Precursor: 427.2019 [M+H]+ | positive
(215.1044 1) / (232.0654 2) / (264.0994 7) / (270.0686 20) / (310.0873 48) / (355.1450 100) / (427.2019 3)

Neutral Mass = 426.1950
Formula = C20H26N8OS
Fragments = 355.1450 C16H19N8S+, 310.0873 C14H12N7S+
Smiles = CCN(Cc1cc(Nc2nc(C)cn3c(-c4cn[nH]c4)cnc23)sn1)C(C)(C)CO
Instrument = Orbitrap ID-X
Collision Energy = NCE 30%
